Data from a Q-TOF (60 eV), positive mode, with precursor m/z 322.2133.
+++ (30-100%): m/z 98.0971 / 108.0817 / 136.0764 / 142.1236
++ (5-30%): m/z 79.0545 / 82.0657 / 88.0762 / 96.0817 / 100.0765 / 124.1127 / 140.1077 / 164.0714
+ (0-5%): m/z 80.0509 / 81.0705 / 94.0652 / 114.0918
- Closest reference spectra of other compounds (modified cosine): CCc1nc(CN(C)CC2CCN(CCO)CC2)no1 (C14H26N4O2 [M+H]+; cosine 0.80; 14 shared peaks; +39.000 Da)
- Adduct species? [M+H]+
- Exact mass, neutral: 321.2052
- what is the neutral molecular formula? C17H27N3O3
- Formula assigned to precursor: C17H28N3O3+
- MS2 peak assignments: 142.1236 C8H16NO+; 136.0764 C8H10NO+; 98.0971 C6H12N+
- Write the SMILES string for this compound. Cc1nc(CC2CC2)oc1C(=O)NCC1CCN(CCO)CC1
